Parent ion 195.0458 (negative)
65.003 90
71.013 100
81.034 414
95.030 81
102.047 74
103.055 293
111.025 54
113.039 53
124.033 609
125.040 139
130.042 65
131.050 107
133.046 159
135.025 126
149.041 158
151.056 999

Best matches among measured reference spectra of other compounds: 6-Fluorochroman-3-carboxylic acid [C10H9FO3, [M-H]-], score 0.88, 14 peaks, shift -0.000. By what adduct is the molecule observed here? [M-H]-. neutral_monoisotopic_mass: 196.0536. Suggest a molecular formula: C10H9FO3. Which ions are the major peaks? 151.056 C9H8FO-, 149.041 C9H6FO-, 135.025 C8H4FO-, 133.046 C9H6F-, 131.050 C9H7O-, 125.040 C7H6FO-, 124.033 C7H5FO-, 103.055 C8H7-. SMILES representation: C(=O)(O)C1CCc2ccc(F)cc2O1. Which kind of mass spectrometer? Orbitrap ID-X. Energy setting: NCE 60.
